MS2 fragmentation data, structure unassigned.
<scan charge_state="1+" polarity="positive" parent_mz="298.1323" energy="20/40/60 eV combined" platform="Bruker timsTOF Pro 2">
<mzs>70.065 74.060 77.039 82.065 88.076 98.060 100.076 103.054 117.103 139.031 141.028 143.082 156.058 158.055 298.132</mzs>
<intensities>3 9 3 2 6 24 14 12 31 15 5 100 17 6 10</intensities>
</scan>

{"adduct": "[M+H]+", "formula": "C14H20ClN3O2", "groups": "secondary amine, urea, benzene ring, morpholine, aryl chloride", "smiles": "O=C(NCCc1cccc(Cl)c1)NCC1CNCCO1"}
